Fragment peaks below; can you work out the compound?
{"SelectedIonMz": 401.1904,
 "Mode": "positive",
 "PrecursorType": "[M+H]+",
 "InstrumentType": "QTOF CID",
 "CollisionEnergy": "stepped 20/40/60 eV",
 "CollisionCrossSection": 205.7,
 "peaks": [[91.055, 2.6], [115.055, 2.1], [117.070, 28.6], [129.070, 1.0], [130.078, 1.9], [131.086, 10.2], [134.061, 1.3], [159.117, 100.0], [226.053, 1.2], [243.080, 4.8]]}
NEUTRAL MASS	400.1821
PRECURSOR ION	C22H29N2O3S+
FRAGMENTS	159.117 C12H15+; 131.086 C10H11+; 117.070 C9H9+
DIAGNOSTIC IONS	91.055 = benzyl/tropylium
FORMULA	C22H28N2O3S
RDBE	10
GROUPS	amide, sulfonamide, benzene ring
SMILES	Cc1ccc(S(=O)(=O)N(C)C)cc1C(=O)NC(C)c1ccc2c(c1)CCCC2
NAME	5-(dimethylsulfamoyl)-2-methyl-N-[1-(5,6,7,8-tetrahydronaphthalen-2-yl)ethyl]benzamide
